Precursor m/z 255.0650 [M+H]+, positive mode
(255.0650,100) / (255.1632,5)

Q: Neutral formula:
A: C15H10O4
Q: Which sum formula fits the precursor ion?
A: C15H11O4+
Q: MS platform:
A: Orbitrap ID-X
Q: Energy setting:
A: NCE 20
